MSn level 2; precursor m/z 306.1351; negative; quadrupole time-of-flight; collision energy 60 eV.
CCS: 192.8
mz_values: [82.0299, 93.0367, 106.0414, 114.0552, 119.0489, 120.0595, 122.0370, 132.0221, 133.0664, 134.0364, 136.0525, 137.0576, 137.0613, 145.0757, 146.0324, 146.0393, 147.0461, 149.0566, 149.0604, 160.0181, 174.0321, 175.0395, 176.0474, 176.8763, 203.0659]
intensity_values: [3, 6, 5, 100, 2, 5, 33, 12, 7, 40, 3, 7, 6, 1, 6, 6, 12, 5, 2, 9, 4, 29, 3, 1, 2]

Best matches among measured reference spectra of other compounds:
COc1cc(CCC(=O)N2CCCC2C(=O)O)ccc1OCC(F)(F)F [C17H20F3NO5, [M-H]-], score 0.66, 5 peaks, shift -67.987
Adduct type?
[M-H]-
What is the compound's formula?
C16H21NO5
Annotate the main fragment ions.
134.0364 C8H6O2-, 122.0370 C7H6O2-, 114.0552 C5H8NO2-
Compound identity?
1-[3-(3,5-dimethoxyphenyl)propanoyl]pyrrolidine-3-carboxylic acid
Elucidated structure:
COc1cc(CCC(=O)N2CCC(C(=O)O)C2)cc(OC)c1
